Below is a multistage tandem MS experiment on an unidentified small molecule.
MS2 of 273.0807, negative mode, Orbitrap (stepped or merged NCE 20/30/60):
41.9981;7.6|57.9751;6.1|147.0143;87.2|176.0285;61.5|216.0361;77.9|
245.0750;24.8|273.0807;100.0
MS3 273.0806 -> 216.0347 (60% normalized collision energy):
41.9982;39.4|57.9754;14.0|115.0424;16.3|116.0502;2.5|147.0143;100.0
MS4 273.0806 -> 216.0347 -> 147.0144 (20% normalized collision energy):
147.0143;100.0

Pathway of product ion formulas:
C13H13N4OS- -(C2H5N2)-> C11H8N2OS-
adduct: [M-H]-
formula: C13H14N4OS
smiles: O=C(Nc1snnc1-c1ccccc1)C1CCCN1
